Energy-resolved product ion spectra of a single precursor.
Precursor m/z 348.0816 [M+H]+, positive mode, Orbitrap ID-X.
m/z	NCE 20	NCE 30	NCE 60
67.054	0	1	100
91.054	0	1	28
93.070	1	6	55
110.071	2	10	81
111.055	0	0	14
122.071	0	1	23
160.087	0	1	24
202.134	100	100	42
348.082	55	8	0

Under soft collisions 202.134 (C12H16N3+) leads; under hard collisions 67.054 (C5H7+) leads.
- MS2 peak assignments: 202.134 C12H16N3+; 160.087 C9H10N3+; 122.071 C6H8N3+; 110.071 C5H8N3+; 93.070 C7H9+; 91.054 C7H7+; 67.054 C5H7+
- State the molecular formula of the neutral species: C15H18BrN5
- Structure, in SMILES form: Cc1cncc(N2C3CCC2CC(n2cc(Br)cn2)C3)n1
